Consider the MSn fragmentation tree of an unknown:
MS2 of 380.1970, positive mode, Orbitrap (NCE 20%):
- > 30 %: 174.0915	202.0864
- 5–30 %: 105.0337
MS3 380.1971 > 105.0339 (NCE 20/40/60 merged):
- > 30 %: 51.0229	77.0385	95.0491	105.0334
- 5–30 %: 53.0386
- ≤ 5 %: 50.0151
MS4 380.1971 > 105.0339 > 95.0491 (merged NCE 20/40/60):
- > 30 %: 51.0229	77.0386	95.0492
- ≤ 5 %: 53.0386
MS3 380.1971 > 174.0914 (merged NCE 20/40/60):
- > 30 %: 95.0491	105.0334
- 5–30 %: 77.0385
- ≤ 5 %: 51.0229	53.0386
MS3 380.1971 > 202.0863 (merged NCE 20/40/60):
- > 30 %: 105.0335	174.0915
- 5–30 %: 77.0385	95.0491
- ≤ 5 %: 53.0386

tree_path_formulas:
C22H26N3O3+ -(C15H21N3O2)-> C7H5O+
C22H26N3O3+ -(C11H14N2O2)-> C11H12NO+
C22H26N3O3+ -(C10H14N2O)-> C12H12NO2+
Adduct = [M+H]+
Formula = C22H25N3O3
Smiles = CN(C)C(=O)Cc1ccc(NC(=O)C2CCCN2C(=O)c2ccccc2)cc1
